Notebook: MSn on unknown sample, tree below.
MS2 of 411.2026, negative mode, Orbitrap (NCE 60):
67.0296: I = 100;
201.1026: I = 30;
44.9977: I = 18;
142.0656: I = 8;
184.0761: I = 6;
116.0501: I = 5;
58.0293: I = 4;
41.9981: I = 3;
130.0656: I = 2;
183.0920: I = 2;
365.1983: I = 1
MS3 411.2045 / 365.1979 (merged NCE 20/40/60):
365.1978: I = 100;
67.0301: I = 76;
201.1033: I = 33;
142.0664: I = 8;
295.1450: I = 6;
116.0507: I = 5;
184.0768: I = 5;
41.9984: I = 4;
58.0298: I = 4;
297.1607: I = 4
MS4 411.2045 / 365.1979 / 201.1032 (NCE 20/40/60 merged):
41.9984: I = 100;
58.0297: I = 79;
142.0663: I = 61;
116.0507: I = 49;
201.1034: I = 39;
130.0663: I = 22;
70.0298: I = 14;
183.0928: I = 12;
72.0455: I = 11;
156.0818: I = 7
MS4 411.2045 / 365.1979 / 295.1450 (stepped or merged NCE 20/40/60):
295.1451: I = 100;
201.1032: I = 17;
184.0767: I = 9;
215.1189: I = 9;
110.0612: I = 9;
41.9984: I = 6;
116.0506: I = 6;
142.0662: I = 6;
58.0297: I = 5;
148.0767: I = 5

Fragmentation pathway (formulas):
C22H27N4O4-, minus CH2O2 gives C21H25N4O2-, minus C9H12N2O gives C12H13N2O-
Question: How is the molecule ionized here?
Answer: [M+HCOO]-
Question: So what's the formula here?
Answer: C21H26N4O2
Question: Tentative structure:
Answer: O=C(CCCc1c[nH]c2ccccc12)NC1CC(Cn2ccnc2)CC1O
